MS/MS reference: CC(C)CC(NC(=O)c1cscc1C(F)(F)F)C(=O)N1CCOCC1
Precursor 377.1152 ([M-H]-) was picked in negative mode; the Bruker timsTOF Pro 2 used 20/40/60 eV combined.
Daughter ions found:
80.980 ... 15 = C4HS-
110.971 ... 6 = C5FS-
130.977 ... 10 = C5HF2S-
150.984 ... 100 = C5H2F3S-
225.125 ... 9 = C11H17N2O3-
290.047 ... 7 = C12H11F3NO2S-
377.115 ... 58 = C16H20F3N2O3S-
Collision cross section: 191.1
